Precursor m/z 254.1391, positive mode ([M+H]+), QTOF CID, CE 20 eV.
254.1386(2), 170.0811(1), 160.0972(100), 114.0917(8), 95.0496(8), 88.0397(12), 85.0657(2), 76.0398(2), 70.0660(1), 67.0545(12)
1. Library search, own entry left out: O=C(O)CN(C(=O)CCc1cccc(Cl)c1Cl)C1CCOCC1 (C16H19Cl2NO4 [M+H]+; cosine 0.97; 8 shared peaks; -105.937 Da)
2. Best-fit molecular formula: C13H19NO4
3. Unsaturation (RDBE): 5
4. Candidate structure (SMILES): C1C=CCC1C(=O)N(CC(=O)O)C1CCOCC1
